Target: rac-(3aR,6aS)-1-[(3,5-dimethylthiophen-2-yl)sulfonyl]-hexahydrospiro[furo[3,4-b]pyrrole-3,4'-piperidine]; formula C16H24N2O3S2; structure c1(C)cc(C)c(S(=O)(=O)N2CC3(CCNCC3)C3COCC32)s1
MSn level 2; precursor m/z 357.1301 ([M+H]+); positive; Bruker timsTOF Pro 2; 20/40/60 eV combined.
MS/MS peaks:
94.066 36 C6H8N+
99.027 59 C5H7S+
108.081 48 C7H10N+
111.027 78 C6H7S+
122.097 41 C8H12N+
127.022 136
151.123 102 C9H15N2+
165.139 30 C10H17N2+
174.989 218 C6H7O2S2+
181.134 33 C10H17N2O+
245.096 65 C10H17N2O3S+
357.132 999 C16H25N2O3S2+
